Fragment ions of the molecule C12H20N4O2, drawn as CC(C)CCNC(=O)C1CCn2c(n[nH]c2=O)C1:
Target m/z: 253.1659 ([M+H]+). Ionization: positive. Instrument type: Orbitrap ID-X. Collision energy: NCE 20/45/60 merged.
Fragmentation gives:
Product m/z	41.038	43.054	68.049	71.085	82.065	88.112	95.060	96.044	96.068	124.076	138.066	166.061	166.086	253.166
Relative intensity	4	3	12	5	2	9	5	5	3	2	64	3	2	100
label	C3H5+	C3H7+	C4H6N+	C5H11+	C5H8N+	C5H14N+	-	C5H6NO+	-	C7H10NO+	C6H8N3O+	C7H8N3O2+	-	C12H21N4O2+
